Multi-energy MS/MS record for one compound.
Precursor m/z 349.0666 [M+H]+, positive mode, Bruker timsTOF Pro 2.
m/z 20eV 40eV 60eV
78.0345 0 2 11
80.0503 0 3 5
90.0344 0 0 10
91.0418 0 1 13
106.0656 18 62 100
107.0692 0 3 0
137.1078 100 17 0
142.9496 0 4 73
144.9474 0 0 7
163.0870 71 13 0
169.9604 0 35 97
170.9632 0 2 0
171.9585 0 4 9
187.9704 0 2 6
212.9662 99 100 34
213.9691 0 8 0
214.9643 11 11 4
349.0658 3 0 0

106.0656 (C7H8N+) becomes the base peak at high energy, while 137.1078 (C8H13N2+) holds that role at low energy.
1. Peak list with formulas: 212.9662 C7H6BrN2O+; 169.9604 C6H5BrN+; 163.0870 C9H11N2O+; 137.1078 C8H13N2+; 106.0656 C7H8N+; 91.0418 C6H5N+; 78.0345 C5H4N+
2. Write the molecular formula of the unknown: C15H17BrN4O
3. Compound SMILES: Cc1nc(NC(=O)N(C)C(C)c2ccccn2)ccc1Br
4. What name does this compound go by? 3-(5-bromo-6-methylpyridin-2-yl)-1-methyl-1-[1-(pyridin-2-yl)ethyl]urea
